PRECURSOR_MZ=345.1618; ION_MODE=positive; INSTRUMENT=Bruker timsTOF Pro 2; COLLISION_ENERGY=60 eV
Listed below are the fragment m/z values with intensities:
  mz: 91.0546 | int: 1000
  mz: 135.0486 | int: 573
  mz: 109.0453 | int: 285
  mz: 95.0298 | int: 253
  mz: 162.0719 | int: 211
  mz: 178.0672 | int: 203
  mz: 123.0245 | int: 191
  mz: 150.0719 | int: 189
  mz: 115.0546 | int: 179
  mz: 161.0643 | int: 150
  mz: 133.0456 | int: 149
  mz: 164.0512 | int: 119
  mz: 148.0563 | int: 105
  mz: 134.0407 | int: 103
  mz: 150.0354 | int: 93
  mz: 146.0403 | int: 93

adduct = [M+H]+
formula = C19H21FN2O3
smiles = COc1ccccc1CNC(=O)c1cc(F)ccc1N1CCOCC1
